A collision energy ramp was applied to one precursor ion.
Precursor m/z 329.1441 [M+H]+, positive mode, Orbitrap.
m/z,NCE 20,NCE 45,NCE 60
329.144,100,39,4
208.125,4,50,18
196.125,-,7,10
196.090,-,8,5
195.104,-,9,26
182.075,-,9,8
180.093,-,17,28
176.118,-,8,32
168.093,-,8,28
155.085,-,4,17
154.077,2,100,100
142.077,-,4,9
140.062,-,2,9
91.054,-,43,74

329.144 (C14H22FN4O2S+) rules the low-energy spectrum, and 154.077 (C7H9FN3+) rules the high-energy one.
1. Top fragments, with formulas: 208.125 C11H15FN3+, 195.104 C9H12FN4+, 180.093 C9H11FN3+, 176.118 C10H14N3+, 168.093 C8H11FN3+, 154.077 C7H9FN3+
2. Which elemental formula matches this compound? C14H21FN4O2S
3. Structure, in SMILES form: S(=O)(=O)(NC1CCN(c2ncnc(CC)c2F)CC1)C1CC1
